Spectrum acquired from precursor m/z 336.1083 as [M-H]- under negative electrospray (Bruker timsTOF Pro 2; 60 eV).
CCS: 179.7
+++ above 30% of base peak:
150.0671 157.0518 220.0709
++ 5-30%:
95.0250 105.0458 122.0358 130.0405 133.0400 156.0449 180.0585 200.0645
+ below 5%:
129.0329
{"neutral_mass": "337.1150", "precursor_ion": "C15H13F3N5O-", "fragments": "220.0709 C8H9F3N3O-; 157.0518 C8H5N4-; 150.0671 C7H8N3O-; 105.0458 C6H5N2-; 95.0250 C4H3N2O-", "formula": "C15H14F3N5O", "rdbe": "10", "groups": "tertiary amine, pyridine, pyrrolidine, trifluoromethyl", "smiles": "FC(F)(F)CN1CCC(c2nc(-c3nccc4[nH]ccc34)no2)C1"}
